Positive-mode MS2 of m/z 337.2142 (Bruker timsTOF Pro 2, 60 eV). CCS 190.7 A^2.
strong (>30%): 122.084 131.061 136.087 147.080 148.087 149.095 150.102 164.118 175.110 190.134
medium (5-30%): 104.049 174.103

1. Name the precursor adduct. [M+H]+
2. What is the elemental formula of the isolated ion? C19H25N6+
3. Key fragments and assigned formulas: 190.134 C11H16N3+; 164.118 C9H14N3+; 149.095 C8H11N3+; 148.087 C8H10N3+; 131.061 C8H7N2+
4. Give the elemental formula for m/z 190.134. C11H16N3+
5. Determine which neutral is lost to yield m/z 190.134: C8H9N3
6. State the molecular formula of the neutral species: C19H24N6
7. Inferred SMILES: CC(C)c1cc(N2CCN(Cc3nc4ccccc4[nH]3)CC2)ncn1
